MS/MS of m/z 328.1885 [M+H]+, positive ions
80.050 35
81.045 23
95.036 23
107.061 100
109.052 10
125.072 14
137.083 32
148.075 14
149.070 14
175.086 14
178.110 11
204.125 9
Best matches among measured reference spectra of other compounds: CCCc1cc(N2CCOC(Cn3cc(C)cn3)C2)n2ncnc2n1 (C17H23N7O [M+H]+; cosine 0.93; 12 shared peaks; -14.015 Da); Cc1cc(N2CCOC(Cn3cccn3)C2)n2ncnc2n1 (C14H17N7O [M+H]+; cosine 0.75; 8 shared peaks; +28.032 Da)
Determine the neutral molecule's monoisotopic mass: 327.1808
Possible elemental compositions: C16H21N7O (+1.4 ppm), C15H26ClN5O (-4.2 ppm), C12H29N3O5S (-4.8 ppm), C15H28F3NOS (-9.6 ppm); 31 CHNOPSFCl formulas within 10 ppm
Proposed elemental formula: C16H21N7O
Can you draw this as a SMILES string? n1c(CCC)cc(N2CCOC(Cn3cccn3)C2)n2ncnc12
Annotated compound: 4-{5-propyl-[1,2,4]triazolo[1,5-a]pyrimidin-7-yl}-2-[(1H-pyrazol-1-yl)methyl]morpholine
Instrument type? Bruker timsTOF Pro 2
Collision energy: 60 eV
Collision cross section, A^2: 175.2
